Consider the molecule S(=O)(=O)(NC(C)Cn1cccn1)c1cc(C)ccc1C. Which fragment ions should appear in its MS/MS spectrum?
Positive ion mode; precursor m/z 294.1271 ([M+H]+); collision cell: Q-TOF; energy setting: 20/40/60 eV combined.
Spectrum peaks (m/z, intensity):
strong (>30%): 105.070 294.128
medium (5-30%): 77.039 79.055 81.045 103.055 108.056 109.076 123.080 169.033 226.090
weak (<5%): 69.045 91.055 122.072 188.049
CCS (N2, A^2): 164.3
